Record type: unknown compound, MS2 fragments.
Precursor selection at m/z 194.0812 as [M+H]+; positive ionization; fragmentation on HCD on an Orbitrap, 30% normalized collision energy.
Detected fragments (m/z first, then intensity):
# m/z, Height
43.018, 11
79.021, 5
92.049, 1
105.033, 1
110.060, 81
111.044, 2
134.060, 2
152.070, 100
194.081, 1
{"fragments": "152.070 C8H10NO2+; 110.060 C6H8NO+; 43.018 C2H3O+", "neutral_losses": "C2H2O (ketene) to 152.070", "formula": "C10H11NO3", "name": "Diacetamate", "smiles": "CC(=O)Nc1ccc(OC(C)=O)cc1"}
